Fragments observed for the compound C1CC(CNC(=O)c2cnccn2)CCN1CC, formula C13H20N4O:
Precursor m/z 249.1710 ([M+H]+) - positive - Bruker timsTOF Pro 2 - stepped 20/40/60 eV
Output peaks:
| m/z | rel. int. |
|---|---|
| 249.1713 | 100 |
| 169.1337 | 5 |
| 126.1281 | 46 |
| 124.1121 | 4 |
| 107.0245 | 5 |
| 98.0969 | 5 |
| 82.0656 | 4 |
| 79.0294 | 10 |
Collision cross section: 155.4
